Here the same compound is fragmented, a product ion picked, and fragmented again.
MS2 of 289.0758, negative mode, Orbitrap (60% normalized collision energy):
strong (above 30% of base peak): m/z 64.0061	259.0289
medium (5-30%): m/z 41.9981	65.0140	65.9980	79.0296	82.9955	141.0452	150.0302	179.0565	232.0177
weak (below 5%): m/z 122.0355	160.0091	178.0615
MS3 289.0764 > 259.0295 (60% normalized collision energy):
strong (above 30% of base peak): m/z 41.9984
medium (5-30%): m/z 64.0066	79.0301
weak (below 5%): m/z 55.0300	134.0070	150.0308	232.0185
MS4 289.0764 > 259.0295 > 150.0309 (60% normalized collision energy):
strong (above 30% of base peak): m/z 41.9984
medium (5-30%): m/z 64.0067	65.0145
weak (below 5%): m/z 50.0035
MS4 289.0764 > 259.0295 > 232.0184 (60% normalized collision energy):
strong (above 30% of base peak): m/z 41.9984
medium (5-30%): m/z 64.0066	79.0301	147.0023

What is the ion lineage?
C13H13N4O2S- -(C2H6)-> C11H7N4O2S- -(C5H3NS)-> C6H4N3O2-
C13H13N4O2S- -(C2H6)-> C11H7N4O2S- -(CHN)-> C10H6N3O2S-
Question: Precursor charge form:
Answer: [M-H]-
Question: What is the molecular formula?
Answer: C13H14N4O2S
Question: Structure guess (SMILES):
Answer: CC(Nc1c(C#N)c(=O)n(C)c(=O)n1C)c1ccsc1
Question: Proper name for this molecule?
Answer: 1,3-dimethyl-2,4-dioxo-6-{[1-(thiophen-3-yl)ethyl]amino}-1,2,3,4-tetrahydropyrimidine-5-carbonitrile
